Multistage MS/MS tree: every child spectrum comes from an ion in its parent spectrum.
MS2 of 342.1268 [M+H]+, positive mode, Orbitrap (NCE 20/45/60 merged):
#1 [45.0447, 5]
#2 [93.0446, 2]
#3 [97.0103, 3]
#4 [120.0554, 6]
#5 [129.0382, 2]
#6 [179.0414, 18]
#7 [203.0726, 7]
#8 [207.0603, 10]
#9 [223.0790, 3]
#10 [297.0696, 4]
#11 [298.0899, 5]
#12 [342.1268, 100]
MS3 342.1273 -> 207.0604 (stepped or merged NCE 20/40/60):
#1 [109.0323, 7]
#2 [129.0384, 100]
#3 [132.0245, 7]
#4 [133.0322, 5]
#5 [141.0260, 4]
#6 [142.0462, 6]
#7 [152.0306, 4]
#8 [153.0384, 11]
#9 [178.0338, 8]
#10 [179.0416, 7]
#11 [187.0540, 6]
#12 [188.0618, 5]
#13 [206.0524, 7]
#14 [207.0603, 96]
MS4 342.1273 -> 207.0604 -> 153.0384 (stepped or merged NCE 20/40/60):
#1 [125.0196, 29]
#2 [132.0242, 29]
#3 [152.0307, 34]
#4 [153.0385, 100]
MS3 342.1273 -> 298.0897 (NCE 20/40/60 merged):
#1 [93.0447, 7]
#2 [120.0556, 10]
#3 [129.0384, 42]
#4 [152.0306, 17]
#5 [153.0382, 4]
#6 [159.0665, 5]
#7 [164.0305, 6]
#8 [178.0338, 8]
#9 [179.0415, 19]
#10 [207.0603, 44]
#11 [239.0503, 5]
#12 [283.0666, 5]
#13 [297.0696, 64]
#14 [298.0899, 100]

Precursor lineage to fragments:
C16H14F2N7+ -(CH4N2)-> C15H10F2N5+
Question: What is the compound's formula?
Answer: C16H13F2N7
Question: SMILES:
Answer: CCc1nn(-c2cc(Nc3c(F)cccc3F)ncn2)c(N)c1C#N
